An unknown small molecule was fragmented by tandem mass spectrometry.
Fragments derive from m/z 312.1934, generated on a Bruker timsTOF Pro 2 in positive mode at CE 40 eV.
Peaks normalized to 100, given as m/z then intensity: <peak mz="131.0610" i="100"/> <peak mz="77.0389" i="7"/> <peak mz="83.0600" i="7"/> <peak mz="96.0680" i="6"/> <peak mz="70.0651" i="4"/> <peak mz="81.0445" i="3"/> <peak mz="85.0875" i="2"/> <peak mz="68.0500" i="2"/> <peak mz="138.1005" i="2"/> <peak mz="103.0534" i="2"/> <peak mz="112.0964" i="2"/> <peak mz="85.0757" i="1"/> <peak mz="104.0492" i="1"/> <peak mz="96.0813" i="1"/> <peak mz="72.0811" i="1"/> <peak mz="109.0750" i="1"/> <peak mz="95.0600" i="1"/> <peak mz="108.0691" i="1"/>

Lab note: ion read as [M+H]+, so M = 312.1934 - 1.0073 = 311.1861 Da.
21 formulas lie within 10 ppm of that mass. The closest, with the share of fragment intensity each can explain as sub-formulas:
C16H21N7 +0.9 ppm, 98%
C13H22FN7O -2.8 ppm, 99%
C10H23F2N7O2 -6.4 ppm, 89%
C16H26FN3S +9.6 ppm, 98%
C13H25N7S -9.9 ppm, 98%
Coverage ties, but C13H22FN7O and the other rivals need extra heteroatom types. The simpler C16H21N7 is right (+0.9 ppm; RDBE 10).
Interpreting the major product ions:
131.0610 C8H7N2+, loss of C8H15N5
96.0680 C5H8N2+, loss of C11H14N5
83.0600 C4H7N2+, loss of C12H15N5
77.0389 C6H5+, loss of C10H17N7; phenyl
70.0651 C4H8N+, loss of C12H14N6; pyrrolinium (proline/pyrrolidine immonium)
These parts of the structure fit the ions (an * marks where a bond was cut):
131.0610 *Cc1ccc2cn[nH]c2c1
70.0651 *CC(*)N(C)C
Conclusion: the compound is c12ccc(CN3CC(N(C)C)C(n4ccnn4)C3)cc1[nH]nc2, formula C16H21N7.
